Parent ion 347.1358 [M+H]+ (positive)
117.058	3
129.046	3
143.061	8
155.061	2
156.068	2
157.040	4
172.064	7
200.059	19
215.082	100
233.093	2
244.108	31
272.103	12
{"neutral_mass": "346.1277", "formula": "C16H18N4O5", "smiles": "COc1ccc(C)cc1-n1ccc(C(=O)NCC(=O)NCC(=O)O)n1", "name": "2-(2-{[1-(2-methoxy-5-methylphenyl)-1H-pyrazol-3-yl]formamido}acetamido)acetic acid", "instrument": "Bruker timsTOF Pro 2", "collision_energy": "stepped 20/40/60 eV", "ccs": "190.6"}
